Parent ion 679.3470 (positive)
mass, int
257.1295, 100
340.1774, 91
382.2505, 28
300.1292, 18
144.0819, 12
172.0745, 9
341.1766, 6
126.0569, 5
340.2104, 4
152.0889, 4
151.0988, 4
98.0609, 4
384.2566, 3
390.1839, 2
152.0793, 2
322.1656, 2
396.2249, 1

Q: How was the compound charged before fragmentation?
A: [2M+H]+
Q: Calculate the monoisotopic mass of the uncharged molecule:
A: 339.1695
Q: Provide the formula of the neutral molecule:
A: C18H21N5O2
Q: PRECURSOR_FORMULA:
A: C36H43N10O4+
Q: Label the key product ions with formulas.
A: 340.1774 C18H22N5O2+, 257.1295 C15H17N2O2+, 144.0819 C10H10N+
Q: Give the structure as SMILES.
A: Cc1cn(CC(=O)NCCCC(=O)Nc2cn[nH]c2)c2ccccc12
Q: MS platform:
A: Bruker timsTOF Pro 2
Q: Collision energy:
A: 40 eV
Q: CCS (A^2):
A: 254.9
